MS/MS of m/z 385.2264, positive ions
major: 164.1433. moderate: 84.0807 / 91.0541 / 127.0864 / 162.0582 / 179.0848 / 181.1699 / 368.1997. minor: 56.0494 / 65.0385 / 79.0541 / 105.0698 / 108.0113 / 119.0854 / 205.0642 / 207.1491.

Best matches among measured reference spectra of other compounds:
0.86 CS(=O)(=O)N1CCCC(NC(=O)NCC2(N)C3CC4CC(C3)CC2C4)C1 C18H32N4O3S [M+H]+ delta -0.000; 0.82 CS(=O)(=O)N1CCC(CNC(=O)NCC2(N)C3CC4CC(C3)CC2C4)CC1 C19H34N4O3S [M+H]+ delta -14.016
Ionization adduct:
[M+H]+
Formula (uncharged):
C18H32N4O3S
What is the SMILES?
O=C(NCC1CCCN1S(C)(=O)=O)NCC1(N)C2CC3CC(C2)CC1C3
MS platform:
Orbitrap ID-X, MSn scans merged into one pseudo-MS2
Collision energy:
stepped or merged NCE 20/30/40/60
